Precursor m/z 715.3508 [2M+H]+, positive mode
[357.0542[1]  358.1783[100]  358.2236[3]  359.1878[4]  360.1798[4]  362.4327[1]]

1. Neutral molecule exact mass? 357.1713
2. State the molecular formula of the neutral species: C17H20FN7O
3. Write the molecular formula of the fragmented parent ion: C34H41F2N14O2+
4. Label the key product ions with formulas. 358.1783 C17H21FN7O+
5. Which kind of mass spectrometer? Bruker timsTOF Pro 2
6. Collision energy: 20 eV
7. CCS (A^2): 256.2
